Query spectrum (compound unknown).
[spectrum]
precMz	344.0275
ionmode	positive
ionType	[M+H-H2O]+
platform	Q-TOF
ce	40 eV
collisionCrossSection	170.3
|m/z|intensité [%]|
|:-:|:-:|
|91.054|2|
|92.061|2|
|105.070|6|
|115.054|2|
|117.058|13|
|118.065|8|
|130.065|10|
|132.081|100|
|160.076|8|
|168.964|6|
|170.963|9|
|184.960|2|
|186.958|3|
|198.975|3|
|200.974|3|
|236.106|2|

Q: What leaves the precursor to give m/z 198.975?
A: C9H7NO
Q: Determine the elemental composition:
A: C17H16BrNO3
Q: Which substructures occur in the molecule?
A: amide, alcohol, benzene ring, aryl bromide
Q: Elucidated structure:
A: C(Oc1ccc(Br)cc1CO)C(=O)N1CCc2ccccc21
